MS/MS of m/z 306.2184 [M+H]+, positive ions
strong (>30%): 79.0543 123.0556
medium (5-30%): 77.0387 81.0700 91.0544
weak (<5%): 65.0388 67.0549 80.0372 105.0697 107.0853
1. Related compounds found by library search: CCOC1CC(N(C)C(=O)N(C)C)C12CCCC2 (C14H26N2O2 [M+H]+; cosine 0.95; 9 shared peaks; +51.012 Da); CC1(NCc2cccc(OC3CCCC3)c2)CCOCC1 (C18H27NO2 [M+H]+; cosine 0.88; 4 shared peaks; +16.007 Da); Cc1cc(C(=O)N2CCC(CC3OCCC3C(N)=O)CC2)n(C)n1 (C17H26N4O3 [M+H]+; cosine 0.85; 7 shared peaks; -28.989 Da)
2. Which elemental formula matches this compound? C17H27N3O2
3. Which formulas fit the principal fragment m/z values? 123.0556 C6H7N2O+, 105.0697 C8H9+, 91.0544 C7H7+, 81.0700 C6H9+, 79.0543 C6H7+, 77.0387 C6H5+
4. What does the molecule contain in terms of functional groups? amide, pyrazole
5. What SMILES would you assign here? C1CCC2(C1)C(OCC)CC2N(C)C(=O)c1cc(C)n(C)n1
6. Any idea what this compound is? N-{3-ethoxyspiro[3.4]octan-1-yl}-N,1,5-trimethyl-1H-pyrazole-3-carboxamide
7. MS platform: Bruker timsTOF Pro 2
8. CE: 60 eV
9. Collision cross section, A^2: 175.2
